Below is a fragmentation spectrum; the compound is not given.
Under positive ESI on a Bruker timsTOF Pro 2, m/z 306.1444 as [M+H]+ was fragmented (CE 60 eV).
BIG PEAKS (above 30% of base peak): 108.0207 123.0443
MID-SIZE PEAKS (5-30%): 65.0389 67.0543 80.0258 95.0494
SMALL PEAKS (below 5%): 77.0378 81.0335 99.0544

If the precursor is [M+H]+, then M = 306.1444 - 1.0073 = 305.1371 Da.
Q: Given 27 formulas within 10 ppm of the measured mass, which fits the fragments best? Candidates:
C10H20ClN7O2 +1.4 ppm, 100%
C15H19N3O4 -1.4 ppm, 100%
C11H15N9O2 +7.4 ppm, 100%
In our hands C15H19N3O4 and C11H15N9O2 covered the product ions equally; we went with C15H19N3O4 (-1.4 ppm, RDBE 8).
Going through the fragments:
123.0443 C7H7O2+, loss of C8H13N3O2
95.0494 C6H7O+, loss of C9H13N3O3
67.0543 C5H7+, loss of C10H13N3O4
65.0389 C5H5+, loss of C10H15N3O4
Bond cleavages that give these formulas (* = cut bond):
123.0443 *C(=O)c1ccoc1CC
95.0494 *c1ccoc1CC
ID: CCc1occc1C(=O)NC1COCC1Oc1cnn(C)c1  FORMULA: C15H19N3O4
